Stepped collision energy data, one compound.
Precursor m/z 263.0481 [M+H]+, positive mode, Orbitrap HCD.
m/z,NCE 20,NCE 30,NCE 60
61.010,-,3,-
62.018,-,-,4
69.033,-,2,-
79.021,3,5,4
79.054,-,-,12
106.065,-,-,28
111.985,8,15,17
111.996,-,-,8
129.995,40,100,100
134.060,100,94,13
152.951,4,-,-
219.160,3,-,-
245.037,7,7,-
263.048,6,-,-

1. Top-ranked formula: C12H10N2O3S
2. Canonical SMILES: s1cnc(C(=O)Nc2ccc(C(=O)O)c(C)c2)c1
